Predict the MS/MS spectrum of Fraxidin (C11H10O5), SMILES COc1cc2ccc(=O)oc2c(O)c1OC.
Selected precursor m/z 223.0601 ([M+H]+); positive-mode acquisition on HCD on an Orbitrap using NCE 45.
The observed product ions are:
strong (>30%): 162.0313 190.0262 107.0491 207.0291
medium (5-30%): 134.0363 179.0343 78.0463 135.0442 208.0372 106.0412 178.0265 163.0390 223.0605 180.0418 105.0335
weak (<5%): 79.0541
